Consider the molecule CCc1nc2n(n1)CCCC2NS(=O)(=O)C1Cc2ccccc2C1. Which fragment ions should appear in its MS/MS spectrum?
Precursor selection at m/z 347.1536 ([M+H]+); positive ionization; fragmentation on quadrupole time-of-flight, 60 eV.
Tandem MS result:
68.0499 32 C4H6N+
83.0609 12
91.0550 51 C7H7+
95.0611 4 C5H7N2+
98.0711 2 C4H8N3+
115.0552 100 C9H7+
117.0709 88 C9H9+
122.0729 2 C6H8N3+
122.0979 3
140.0288 4
150.1036 55 C8H12N3+
CCS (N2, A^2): 178.0
